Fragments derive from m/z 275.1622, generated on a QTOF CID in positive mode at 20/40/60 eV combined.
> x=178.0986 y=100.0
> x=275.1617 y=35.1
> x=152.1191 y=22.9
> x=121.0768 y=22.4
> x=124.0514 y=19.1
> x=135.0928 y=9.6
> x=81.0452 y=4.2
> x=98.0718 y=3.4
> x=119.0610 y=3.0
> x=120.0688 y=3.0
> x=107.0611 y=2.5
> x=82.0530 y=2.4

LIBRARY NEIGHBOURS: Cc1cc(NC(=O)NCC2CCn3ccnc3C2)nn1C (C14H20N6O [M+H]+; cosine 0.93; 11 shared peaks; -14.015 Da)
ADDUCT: [M+H]+
FORMULA: C13H18N6O
PRECURSOR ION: C13H19N6O+
RDBE: 8
SMILES: Cn1nccc1NC(=O)NCC1CCn2ccnc2C1
